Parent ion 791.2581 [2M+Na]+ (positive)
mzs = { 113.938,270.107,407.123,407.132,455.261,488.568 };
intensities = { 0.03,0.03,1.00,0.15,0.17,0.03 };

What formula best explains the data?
C20H21ClN4O2
Instrument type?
Bruker timsTOF Pro 2
Which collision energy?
20 eV
CCS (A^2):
279.8
